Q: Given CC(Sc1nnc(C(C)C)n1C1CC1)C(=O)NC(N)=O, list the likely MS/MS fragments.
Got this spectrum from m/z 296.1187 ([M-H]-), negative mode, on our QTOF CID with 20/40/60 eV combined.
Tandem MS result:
low abundance, 0-5%: [125.0846	150.1026 [C8H12N3-]]
less abundant, 5-30%: [113.0307	113.0356 [C4H5N2O2-]	296.1181 [C12H18N5O2S-]]
abundant, 30-100%: [141.0371	182.0758 [C8H12N3S-]	253.1130 [C11H17N4OS-]]
